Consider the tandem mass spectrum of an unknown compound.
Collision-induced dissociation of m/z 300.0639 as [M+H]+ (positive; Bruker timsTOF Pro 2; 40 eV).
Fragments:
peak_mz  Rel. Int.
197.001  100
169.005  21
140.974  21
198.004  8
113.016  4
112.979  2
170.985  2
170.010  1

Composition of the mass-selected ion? C13H15ClNO5+. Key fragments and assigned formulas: 197.001 C9H6ClO3+; 169.005 C8H6ClO2+; 140.974 C6H2ClO2+; 113.016 C6H6Cl+. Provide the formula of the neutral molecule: C13H14ClNO5. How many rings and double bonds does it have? 7. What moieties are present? carboxylic acid; amide; benzene ring; aryl chloride. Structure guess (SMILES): CC(CNC(=O)c1cc(Cl)c2c(c1)OCCO2)C(=O)O.
